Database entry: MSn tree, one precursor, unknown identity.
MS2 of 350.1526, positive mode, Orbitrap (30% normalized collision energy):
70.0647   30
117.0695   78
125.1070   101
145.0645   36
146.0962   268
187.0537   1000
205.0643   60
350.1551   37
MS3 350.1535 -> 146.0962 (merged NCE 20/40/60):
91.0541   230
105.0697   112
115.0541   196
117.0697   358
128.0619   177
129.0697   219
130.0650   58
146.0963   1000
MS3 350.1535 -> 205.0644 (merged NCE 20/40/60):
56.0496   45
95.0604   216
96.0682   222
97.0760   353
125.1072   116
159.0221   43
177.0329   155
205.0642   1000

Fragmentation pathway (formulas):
C17H24N3O3S+ -(C7H12N2O3S)-> C10H12N+
Q: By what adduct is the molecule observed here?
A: [M+H]+
Q: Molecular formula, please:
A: C17H23N3O3S
Q: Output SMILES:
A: CCn1nc(C)c(S(=O)(=O)NCC2Cc3ccccc3CO2)c1C
